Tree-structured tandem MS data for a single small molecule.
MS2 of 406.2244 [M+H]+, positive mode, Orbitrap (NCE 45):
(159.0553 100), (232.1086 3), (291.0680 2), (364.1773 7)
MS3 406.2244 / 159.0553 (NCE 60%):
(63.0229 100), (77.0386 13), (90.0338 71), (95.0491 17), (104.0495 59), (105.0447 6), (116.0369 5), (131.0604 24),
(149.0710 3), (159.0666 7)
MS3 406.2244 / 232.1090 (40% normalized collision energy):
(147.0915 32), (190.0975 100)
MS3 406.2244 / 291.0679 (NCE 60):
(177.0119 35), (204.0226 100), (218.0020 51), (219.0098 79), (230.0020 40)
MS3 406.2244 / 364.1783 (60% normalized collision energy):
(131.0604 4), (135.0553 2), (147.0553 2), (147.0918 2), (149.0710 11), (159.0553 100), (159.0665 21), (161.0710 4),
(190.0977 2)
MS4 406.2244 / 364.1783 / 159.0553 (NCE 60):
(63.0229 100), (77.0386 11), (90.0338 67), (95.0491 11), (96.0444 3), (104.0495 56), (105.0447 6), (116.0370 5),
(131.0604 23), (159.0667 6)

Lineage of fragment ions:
C23H28N5O2+, minus C14H21N3O gives C9H7N2O+
C23H28N5O2+, minus C11H14N2 gives C12H14N3O2+
C23H28N5O2+, minus C3H6 gives C20H22N5O2+, minus C11H15N3O gives C9H7N2O+
Formula	C23H27N5O2
Class	N-acylpiperidines
Smiles	Cc1nc2ccc(C(=O)N3CCC4(CC3)CC(=O)c3c(cnn3C(C)C)C4)cc2[nH]1
